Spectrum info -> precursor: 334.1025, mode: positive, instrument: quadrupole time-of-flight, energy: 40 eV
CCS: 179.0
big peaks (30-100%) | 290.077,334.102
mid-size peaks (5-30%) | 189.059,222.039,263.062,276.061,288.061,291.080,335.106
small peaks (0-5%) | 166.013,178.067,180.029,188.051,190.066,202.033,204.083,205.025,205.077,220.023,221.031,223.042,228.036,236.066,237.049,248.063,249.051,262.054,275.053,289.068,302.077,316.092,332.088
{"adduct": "[M+H]+", "formula": "C16H16FN3O2S", "smiles": "O=C1CCc2cc(-c3csc(N4CCOCC4)n3)c(F)cc2N1"}
